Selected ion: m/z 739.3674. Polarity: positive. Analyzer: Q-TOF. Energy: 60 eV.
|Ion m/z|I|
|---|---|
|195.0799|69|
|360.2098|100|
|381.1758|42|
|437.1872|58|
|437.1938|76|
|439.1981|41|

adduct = [2M+Na]+
formula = C20H26N2O4
smiles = COc1cc(C(=O)N(Cc2ccccc2)C2CC(C)(C)OC2(C)C)on1
name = N-benzyl-3-methoxy-N-(2,2,5,5-tetramethyloxolan-3-yl)-1,2-oxazole-5-carboxamide
